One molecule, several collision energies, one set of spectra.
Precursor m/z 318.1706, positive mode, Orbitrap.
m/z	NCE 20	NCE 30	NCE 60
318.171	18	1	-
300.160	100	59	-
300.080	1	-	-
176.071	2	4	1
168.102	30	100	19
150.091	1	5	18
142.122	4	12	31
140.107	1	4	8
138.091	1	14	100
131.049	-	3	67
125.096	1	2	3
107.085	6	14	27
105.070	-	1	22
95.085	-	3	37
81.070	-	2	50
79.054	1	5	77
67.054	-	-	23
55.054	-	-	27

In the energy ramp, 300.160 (C18H22NO3+) starts as the base peak and 138.091 (C8H12NO+) ends as it.
The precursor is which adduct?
[M+H]+
Formula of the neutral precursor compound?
C18H23NO4
Annotated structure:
C1COCCC12CCN(C(=O)CC(C(=O)O)c1ccccc1)C2
